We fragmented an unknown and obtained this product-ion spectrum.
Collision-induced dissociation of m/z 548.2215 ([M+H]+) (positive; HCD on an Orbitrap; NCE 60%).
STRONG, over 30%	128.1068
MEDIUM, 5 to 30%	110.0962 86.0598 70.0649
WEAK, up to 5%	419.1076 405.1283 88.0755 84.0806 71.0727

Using [M+H]+, the arithmetic 548.2215 - 1.0073 gives 547.2142 Da for M.
Neutral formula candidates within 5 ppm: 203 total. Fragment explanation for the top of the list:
C30H33N3O5S +0.2 ppm, 100%
C22H29N9O8 +0.6 ppm, 100%
C25H36F2NO8P -0.8 ppm, 100%
Peak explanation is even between C30H33N3O5S and C22H29N9O8. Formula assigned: C30H33N3O5S (+0.2 ppm, RDBE 16).
What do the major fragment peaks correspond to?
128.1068 C7H14NO+, loss of C23H20N2O4S
110.0962 C7H12N+, loss of C23H22N2O5S
86.0598 C4H8NO+, loss of C26H26N2O4S
71.0727 C4H9N+, loss of C26H25N2O5S
70.0649 C4H8N+, loss of C26H26N2O5S
Assign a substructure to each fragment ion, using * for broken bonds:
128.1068 *CN1CC(C)OC(C)C1
86.0598 *N1CCOCC1
What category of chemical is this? 1-benzothiopyrans
The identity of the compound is CC1CN(CC(=O)Nc2ccc3c(c2)Cc2cccc(-c4cc(=O)cc(N5CCOCC5)o4)c2S3)CC(C)O1, formula C30H33N3O5S.
